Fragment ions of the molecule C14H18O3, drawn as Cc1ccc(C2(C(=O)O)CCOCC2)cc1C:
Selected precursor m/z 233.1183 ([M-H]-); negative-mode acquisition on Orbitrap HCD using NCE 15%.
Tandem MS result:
**HIGH** 173.0965 [C12H13O-], 187.1120 [C13H15O-], 189.1277 [C13H17O-], 201.0914 [C13H13O2-], 233.1175 [C14H17O3-]
**MID** 143.0858 [C11H11-], 157.1015 [C12H13-], 172.0886 [C12H12O-]
